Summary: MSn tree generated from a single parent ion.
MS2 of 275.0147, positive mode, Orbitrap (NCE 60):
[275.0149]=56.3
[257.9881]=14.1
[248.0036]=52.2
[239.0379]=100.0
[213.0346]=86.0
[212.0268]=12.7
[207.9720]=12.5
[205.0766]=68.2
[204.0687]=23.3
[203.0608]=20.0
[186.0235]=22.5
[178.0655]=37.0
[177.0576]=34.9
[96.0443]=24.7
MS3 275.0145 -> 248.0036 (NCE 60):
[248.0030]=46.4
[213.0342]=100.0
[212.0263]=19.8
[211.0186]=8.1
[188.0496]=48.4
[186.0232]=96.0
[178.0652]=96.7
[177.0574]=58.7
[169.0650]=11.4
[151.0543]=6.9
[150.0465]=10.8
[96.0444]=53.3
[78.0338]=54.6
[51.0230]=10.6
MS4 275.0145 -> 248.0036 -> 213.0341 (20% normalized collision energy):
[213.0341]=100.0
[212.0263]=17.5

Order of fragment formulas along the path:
C14H9Cl2N2+ -(CHN)-> C13H8Cl2N+ -(Cl)-> C13H8ClN+
adduct	[M+H]+
formula	C14H8Cl2N2
class	Halobenzenes
smiles	Clc1cc(Cl)cc(C=C(C#N)c2cccnc2)c1
